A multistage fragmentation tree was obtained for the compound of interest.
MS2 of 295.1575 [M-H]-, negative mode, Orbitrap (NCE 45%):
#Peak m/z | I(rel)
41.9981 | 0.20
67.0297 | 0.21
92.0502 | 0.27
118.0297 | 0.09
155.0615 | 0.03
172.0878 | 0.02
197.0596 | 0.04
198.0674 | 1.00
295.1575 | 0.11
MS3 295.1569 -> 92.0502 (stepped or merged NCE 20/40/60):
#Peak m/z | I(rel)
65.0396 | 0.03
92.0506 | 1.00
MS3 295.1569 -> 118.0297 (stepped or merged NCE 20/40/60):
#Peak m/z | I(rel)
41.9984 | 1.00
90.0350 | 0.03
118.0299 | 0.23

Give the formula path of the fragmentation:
C17H19N4O- -(C11H13N3O)-> C6H6N-
C17H19N4O- -(C10H15N3)-> C7H4NO-
Which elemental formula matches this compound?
C17H20N4O
Structure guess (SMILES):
O=C(Nc1cccc(Cn2ccnc2)c1)N1C2CCC1CC2
